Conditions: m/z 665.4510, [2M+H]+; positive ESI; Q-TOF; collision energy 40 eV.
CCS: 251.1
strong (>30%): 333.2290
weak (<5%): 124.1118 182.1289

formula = C18H28N4O2
fragments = 333.2290 C18H29N4O2+, 124.1118 C8H14N+
smiles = Cc1nc(CC2CCCN(C(=O)C3CC4CCCCC4N3)C2)no1
